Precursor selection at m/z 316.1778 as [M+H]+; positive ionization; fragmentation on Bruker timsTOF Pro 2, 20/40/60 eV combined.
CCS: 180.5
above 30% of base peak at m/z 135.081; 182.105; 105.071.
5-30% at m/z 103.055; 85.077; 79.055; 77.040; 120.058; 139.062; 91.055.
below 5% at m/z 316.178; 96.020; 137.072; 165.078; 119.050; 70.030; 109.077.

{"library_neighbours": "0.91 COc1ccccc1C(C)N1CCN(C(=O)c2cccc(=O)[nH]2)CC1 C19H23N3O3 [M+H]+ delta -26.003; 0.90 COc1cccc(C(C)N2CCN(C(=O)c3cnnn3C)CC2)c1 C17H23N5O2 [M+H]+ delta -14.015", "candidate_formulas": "C16H21N5O2 (+3.2 ppm), C8H26ClN9S (-4.8 ppm), C13H25ClF3N3 (+5.1 ppm), C11H27FN3O4P (-5.7 ppm), C15H25NO6 (+7.4 ppm); 23 CHNOPSFCl formulas within 10 ppm", "formula": "C16H21N5O2", "fragments": "182.105 C7H12N5O+, 135.081 C9H11O+, 105.071 C8H9+", "smiles": "c1cc(OC)cc(C(C)N2CCN(C(=O)c3c[nH]nn3)CC2)c1"}
